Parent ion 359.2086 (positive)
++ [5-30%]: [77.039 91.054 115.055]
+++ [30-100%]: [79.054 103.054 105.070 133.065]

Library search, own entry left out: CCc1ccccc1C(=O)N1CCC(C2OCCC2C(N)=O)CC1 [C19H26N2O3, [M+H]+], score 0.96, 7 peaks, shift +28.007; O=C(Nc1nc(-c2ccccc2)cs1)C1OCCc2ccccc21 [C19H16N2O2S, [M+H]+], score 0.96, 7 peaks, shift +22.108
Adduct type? [M+H]+
neutral_monoisotopic_mass: 358.2005
State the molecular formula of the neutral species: C19H26N4O3
Precursor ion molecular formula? C19H27N4O3+
What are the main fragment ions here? 133.065 C9H9O+, 115.055 C9H7+, 105.070 C8H9+, 103.054 C8H7+, 91.054 C7H7+, 79.054 C6H7+, 77.039 C6H5+
Any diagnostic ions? 91.054 = benzyl/tropylium, 77.039 = phenyl
Any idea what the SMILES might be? CCc1ccccc1C(=O)NCC1CC(c2nn(C)c(=O)n2C)CC1O
Which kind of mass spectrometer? Bruker timsTOF Pro 2
Energy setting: 60 eV
Collision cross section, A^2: 187.9
